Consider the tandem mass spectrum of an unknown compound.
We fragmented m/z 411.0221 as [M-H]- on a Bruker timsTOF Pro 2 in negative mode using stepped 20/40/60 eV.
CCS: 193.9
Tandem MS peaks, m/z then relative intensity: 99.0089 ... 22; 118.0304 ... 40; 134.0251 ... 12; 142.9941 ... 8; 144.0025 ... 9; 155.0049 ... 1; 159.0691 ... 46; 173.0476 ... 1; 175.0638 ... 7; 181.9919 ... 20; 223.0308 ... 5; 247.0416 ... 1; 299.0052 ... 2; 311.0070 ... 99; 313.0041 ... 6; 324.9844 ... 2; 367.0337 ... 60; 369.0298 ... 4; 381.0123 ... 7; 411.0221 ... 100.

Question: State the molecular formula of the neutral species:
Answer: C17H14ClFN2O5S
Question: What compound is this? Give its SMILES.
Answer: O=C(O)C1CC(=O)N(c2ccc(S(=O)(=O)Nc3cccc(Cl)c3F)cc2)C1
Question: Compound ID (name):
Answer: 1-{4-[(3-chloro-2-fluorophenyl)sulfamoyl]phenyl}-5-oxopyrrolidine-3-carboxylic acid
